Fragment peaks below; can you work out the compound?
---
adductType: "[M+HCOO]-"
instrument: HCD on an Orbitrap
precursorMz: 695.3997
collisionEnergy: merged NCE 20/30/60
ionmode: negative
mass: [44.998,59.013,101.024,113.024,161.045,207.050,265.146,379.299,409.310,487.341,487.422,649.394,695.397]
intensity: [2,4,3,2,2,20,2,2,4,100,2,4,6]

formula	C36H58O10
class	Terpene glycosides
groups	ester, alcohol, glycoside
smiles	CC1(C)CCC2(C(=O)OC3OC(CO)C(O)C(O)C3O)CCC3(C)C(=CCC4C5(C)CC(O)C(O)C(C)(CO)C5CCC43C)C2C1
name	Arjunglucoside II
reported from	Combretum quadrangulare, Terminalia engleri, among others
